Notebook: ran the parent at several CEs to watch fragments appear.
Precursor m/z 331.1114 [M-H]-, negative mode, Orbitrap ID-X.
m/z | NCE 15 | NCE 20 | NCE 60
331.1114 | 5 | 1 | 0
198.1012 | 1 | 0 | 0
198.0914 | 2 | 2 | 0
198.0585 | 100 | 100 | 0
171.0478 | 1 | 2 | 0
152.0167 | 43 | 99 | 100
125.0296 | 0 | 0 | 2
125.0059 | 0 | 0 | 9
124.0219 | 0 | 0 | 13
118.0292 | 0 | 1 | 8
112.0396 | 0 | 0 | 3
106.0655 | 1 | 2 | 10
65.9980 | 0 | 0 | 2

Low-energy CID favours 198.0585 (C9H12NO2S-), whereas high-energy CID favours 152.0167 (C7H6NOS-).
{"fragments": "198.0585 C9H12NO2S-; 152.0167 C7H6NOS-; 124.0219 C6H6NS-; 106.0655 C7H8N-", "formula": "C17H20N2O3S", "smiles": "c1(C(=O)OCC)c(NC(=O)Nc2ccccc2C)sc(C)c1C", "name": "ethyl 4,5-dimethyl-2-[(2-toluidinocarbonyl)amino]-3-thiophenecarboxylate"}
